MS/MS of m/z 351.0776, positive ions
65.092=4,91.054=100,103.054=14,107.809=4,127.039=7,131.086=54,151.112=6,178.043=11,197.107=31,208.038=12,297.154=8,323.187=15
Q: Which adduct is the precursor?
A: [M+Na]+
Q: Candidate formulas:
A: C17H16N2O3S (+0.7 ppm), C13H19ClF2O5 (-1.6 ppm), C17H19ClF2S (+6.0 ppm), C7H17ClF4N6S (+7.2 ppm); 78 CHNOPSFCl formulas within 10 ppm
Q: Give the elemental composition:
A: C17H16N2O3S
Q: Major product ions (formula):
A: 91.054 C7H7+
Q: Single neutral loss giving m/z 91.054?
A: C10H9N2NaO3S
Q: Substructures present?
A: sulfone, benzene ring
Q: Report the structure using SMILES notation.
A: Cc1ccc(-c2noc(CS(=O)(=O)Cc3ccccc3)n2)cc1
Q: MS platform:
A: Bruker timsTOF Pro 2
Q: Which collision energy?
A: 40 eV
Q: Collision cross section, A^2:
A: 247.6
